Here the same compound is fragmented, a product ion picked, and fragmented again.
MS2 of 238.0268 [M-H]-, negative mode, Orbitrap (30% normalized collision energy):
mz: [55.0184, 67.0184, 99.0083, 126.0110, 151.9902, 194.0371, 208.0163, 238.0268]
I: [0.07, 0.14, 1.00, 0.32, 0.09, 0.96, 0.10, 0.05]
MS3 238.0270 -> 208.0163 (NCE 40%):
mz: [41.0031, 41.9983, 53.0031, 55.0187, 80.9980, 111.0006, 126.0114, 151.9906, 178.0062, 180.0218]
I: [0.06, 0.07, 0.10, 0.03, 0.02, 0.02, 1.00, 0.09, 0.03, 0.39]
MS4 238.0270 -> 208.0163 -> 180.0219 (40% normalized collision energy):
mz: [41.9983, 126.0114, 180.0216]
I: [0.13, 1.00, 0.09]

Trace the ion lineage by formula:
C11H9ClNO3- -(CH2O)-> C10H7ClNO2- -(CO)-> C9H7ClNO-
Q: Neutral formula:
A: C11H10ClNO3
Q: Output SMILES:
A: O=C(O)C1CC(=O)N(c2ccc(Cl)cc2)C1
